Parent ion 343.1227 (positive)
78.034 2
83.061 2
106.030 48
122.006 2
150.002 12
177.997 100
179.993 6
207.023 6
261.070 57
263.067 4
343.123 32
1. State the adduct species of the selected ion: [M+H]+
2. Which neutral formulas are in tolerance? C17H18N4O2S (+1.1 ppm), C16H20ClF5 (-5.7 ppm), C20H20FO2P (-9.0 ppm), C17H23FO2S2 (+9.0 ppm); 77 CHNOPSFCl formulas within 10 ppm
3. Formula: C17H18N4O2S
4. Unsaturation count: 11
5. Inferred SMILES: Cc1nccn1C1CCCN(C(=O)c2csc(-c3ccco3)n2)C1
6. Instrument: Bruker timsTOF Pro 2
7. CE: 20/40/60 eV combined
8. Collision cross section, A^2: 179.5
